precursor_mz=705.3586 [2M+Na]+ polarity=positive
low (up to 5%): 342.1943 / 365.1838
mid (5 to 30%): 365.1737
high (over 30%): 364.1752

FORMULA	C18H23N5O2
PRECURSOR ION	C36H46N10NaO4+
FRAGMENTS	364.1752 C18H23N5NaO2+
INSTRUMENT	Bruker timsTOF Pro 2
COLLISION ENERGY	20 eV
CCS	249.4
